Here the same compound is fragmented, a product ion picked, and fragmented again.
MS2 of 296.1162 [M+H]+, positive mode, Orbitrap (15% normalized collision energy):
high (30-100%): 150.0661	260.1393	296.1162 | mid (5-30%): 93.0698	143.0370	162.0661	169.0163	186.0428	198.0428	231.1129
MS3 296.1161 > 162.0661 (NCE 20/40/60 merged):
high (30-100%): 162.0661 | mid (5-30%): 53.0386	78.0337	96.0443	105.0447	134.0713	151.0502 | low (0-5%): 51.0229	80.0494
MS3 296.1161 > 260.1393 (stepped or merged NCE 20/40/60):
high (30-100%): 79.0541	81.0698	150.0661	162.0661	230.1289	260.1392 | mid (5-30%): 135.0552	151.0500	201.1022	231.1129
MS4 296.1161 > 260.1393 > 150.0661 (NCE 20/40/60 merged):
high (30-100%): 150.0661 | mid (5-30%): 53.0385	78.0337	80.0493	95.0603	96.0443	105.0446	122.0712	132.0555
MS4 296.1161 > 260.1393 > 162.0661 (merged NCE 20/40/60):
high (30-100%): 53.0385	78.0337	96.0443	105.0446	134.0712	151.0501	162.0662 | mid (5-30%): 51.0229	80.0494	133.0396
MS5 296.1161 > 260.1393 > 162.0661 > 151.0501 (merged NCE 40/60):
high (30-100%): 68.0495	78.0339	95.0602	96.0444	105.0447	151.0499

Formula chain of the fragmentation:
C14H19ClN3O2+ -(C6H11ClO)-> C8H8N3O+
C14H19ClN3O2+ -(ClH)-> C14H18N3O2+ -(C7H10O)-> C7H8N3O+
C14H19ClN3O2+ -(ClH)-> C14H18N3O2+ -(C6H10O)-> C8H8N3O+
Question: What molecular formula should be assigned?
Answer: C14H18ClN3O2
Question: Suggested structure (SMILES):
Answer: Cc1c(Cl)cncc1NC(=O)N1CCC12CCOCC2
